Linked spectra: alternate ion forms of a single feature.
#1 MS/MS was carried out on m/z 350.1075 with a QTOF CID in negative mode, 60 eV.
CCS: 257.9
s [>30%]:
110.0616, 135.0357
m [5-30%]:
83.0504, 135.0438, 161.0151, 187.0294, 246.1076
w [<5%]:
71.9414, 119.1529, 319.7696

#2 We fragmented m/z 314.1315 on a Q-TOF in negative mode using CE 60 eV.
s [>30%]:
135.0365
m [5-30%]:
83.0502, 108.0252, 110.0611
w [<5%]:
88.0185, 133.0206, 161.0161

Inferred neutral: 315.1381 from 350.1075 as [M+Cl]-; 315.1388 from 314.1315 as [M-H]-
Formula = C17H18FN3O2
Fragments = from the [M-H]- precursor, 161.0161 C8H2FN2O-; 135.0365 C7H4FN2-; 110.0611 C6H8NO-; 108.0252 C6H3FN-; 83.0502 C5H7O-
Smiles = N#Cc1cc(NC(=O)C2CCCN(C(=O)C3CC3)C2)ccc1F
